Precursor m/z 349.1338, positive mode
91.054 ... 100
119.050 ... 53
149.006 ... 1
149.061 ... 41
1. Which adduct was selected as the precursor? [M+H]+
2. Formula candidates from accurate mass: C16H20N4O3S (+2.6 ppm), C19H16F4N2 (+4.5 ppm), C13H26F2O4S2 (+7.1 ppm); 87 CHNOPSFCl formulas within 10 ppm
3. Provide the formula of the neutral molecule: C16H20N4O3S
4. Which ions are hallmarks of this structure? 91.054 = benzyl/tropylium
5. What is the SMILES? COC(=O)c1ccccc1CSc1nnc(N2CCOCC2)n1C
6. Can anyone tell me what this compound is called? methyl 2-({[4-methyl-5-(morpholin-4-yl)-4H-1,2,4-triazol-3-yl]sulfanyl}methyl)benzoate
7. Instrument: Bruker timsTOF Pro 2
8. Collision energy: 60 eV
9. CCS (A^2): 181.1
